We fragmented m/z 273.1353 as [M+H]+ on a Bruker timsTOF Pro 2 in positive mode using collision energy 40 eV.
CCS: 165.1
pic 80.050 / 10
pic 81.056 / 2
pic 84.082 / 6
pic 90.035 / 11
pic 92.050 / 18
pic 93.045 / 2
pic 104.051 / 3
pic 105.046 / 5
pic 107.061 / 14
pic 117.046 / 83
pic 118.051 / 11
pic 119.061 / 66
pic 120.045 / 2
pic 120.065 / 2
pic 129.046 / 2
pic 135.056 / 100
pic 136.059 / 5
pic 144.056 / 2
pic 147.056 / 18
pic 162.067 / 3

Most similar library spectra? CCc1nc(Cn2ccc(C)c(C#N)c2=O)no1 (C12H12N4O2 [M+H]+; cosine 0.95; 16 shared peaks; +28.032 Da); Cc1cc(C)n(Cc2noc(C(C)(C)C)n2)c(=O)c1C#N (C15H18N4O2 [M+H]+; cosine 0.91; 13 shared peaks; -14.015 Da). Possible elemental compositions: C9H19F3N4S (-0.8 ppm), C8H22Cl2N6 (-1.0 ppm), C14H16N4O2 (+2.6 ppm); 20 CHNOPSFCl formulas within 10 ppm. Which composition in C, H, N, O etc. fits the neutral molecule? C14H16N4O2. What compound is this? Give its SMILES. Cc1ccn(Cc2noc(CC(C)C)n2)c(=O)c1C#N.
